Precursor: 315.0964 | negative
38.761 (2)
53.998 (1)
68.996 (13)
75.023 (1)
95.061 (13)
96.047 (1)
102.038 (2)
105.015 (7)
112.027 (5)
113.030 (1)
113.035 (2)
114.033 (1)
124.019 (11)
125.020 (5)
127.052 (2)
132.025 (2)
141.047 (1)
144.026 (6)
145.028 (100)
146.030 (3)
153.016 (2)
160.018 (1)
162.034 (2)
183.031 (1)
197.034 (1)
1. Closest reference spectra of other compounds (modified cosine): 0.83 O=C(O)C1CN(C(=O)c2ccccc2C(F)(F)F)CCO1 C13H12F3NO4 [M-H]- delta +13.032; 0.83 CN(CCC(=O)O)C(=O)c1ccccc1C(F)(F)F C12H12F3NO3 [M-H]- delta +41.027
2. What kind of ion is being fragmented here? [M-H]-
3. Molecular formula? C14H15F3N2O3
4. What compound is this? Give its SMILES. CC1(O)CN(C(=O)CNC(=O)c2ccccc2C(F)(F)F)C1
5. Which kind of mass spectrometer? Bruker timsTOF Pro 2
6. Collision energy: 60 eV
7. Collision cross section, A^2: 175.4
